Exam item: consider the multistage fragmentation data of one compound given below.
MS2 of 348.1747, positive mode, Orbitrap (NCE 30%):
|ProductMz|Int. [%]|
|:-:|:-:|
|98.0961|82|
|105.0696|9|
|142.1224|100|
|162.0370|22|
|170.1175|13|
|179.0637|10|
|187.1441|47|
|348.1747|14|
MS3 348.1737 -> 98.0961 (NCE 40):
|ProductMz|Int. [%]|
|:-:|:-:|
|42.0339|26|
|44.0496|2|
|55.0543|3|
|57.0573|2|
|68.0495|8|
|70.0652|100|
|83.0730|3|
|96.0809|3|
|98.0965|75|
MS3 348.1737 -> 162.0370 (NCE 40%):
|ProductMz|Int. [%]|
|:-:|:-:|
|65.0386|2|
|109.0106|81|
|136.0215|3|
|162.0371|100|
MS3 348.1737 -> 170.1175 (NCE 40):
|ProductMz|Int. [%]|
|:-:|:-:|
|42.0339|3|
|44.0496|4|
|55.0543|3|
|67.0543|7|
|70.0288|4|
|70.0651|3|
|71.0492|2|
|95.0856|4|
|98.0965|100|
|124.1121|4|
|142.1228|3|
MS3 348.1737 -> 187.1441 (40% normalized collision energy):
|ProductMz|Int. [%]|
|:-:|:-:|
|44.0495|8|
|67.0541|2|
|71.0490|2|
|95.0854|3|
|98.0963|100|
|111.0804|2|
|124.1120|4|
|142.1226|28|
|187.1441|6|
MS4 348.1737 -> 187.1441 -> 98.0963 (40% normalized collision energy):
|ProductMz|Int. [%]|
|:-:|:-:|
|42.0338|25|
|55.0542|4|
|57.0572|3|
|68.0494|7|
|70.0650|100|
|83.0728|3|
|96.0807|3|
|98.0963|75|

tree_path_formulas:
C18H26N3O2S+ -(C12H14N2O2S)-> C6H12N+
C18H26N3O2S+ -(C9H18N2O2)-> C9H8NS+
C18H26N3O2S+ -(C9H10N2S)-> C9H16NO2+
C18H26N3O2S+ -(C9H7NS)-> C9H19N2O2+ -(C3H7NO2)-> C6H12N+
What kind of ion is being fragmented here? [M+H]+
Assigned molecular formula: C18H25N3O2S
Resolved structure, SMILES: c1ccc2sc(CCNC(=O)CN3CCCCC3CCO)nc2c1
